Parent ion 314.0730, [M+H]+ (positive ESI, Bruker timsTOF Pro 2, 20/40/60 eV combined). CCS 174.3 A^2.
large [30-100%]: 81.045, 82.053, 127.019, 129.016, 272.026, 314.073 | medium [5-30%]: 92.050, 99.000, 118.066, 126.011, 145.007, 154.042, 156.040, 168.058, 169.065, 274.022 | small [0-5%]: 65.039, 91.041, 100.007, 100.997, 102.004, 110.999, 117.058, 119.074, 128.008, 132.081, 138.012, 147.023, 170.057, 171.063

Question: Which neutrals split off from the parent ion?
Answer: C3H6 (propene) to 272.026
Question: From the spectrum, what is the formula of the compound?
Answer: C13H16ClN3O2S
Question: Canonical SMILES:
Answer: c1cc(N(C(C)C)S(=O)(=O)c2cnn(C)c2)ccc1Cl
